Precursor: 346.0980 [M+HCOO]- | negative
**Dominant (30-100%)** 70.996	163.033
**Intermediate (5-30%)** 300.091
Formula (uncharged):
C14H15N5OS
What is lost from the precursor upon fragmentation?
CH2O2 (formic acid from the adduct) to 300.091
Canonical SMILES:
Cc1nc(-n2cccc2)sc1C(=O)NCCn1cccn1
Best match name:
4-methyl-N-[2-(1H-pyrazol-1-yl)ethyl]-2-(1H-pyrrol-1-yl)-1,3-thiazole-5-carboxamide
Instrument:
Orbitrap ID-X, MSn scans merged into one pseudo-MS2
Which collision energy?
NCE 15/20/40/60 merged
